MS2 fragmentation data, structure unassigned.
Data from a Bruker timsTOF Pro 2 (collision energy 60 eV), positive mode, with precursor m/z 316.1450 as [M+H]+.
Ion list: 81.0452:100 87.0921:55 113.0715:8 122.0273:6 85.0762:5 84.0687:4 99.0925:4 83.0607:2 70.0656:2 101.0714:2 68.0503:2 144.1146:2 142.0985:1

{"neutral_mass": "315.1365", "precursor_ion": "C12H22N5O3S+", "fragments": "113.0715 C5H9N2O+, 87.0921 C4H11N2+, 81.0452 C4H5N2+", "formula": "C12H21N5O3S", "rdbe": "5", "groups": "amide, tertiary amine, sulfonamide, piperazine, pyrazole", "smiles": "CCS(=O)(=O)NCC(=O)N1CCN(Cc2cn[nH]c2)CC1"}
